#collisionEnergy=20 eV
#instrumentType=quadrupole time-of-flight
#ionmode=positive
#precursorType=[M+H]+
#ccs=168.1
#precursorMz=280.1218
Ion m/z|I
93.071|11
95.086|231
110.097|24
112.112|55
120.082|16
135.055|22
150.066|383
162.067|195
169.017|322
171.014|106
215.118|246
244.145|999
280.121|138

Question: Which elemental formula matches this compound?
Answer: C14H18ClN3O
Question: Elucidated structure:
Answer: C12CCCCC1CN2C(=O)Nc1cncc(Cl)c1C
